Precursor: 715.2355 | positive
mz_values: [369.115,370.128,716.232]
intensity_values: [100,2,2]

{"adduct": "[2M+Na]+", "formula": "C17H16F2N4O2", "precursor_ion": "C34H32F4N8NaO4+", "instrument": "Bruker timsTOF Pro 2", "collision_energy": "20 eV", "ccs": "242.2"}
